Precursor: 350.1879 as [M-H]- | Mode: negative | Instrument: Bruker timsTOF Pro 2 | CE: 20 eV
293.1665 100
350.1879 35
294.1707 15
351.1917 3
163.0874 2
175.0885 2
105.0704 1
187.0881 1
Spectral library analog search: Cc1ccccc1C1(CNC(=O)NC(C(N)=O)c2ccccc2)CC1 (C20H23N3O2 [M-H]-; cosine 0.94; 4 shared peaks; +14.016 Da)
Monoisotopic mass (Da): 351.1947
Elemental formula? C21H25N3O2
SMILES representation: CNC(=O)C(NC(=O)CN1CCC(c2ccccc2)C1)c1ccccc1
